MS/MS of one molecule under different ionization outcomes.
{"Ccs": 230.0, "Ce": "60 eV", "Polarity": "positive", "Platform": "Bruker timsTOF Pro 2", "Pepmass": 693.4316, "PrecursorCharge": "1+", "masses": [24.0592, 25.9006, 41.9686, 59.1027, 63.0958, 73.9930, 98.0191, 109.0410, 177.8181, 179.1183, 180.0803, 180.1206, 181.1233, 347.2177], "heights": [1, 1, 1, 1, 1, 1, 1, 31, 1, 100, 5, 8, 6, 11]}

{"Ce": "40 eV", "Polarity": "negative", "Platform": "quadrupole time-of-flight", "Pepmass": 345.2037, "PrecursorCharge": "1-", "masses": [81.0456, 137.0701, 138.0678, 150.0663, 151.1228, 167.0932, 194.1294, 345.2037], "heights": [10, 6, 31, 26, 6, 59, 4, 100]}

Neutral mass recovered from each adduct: 346.2122 from 693.4316 as [2M+H]+; 346.2110 from 345.2037 as [M-H]-.
Question: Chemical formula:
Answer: C17H26N6O2
Question: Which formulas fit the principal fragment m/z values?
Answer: from the [2M+H]+ precursor, 347.2177 C17H27N6O2+, 179.1183 C10H15N2O+, 109.0410 C5H5N2O+
Question: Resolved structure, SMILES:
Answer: CCC(CC)n1ncc(C(=O)N2CCC(c3nc(=O)[nH][nH]3)CC2)c1C
